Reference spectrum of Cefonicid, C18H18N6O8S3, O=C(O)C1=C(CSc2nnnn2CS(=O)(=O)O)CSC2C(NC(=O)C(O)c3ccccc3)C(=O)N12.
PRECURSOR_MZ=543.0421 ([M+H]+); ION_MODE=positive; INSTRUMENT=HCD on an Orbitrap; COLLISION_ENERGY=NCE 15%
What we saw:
- Dominant (30-100%): 158.027 [C6H8NO2S+]
- Intermediate (5-30%): 347.070	192.066 [C10H10NO3+]	156.011 [C6H6NO2S+]
- Minor (0-5%): 319.076	185.038
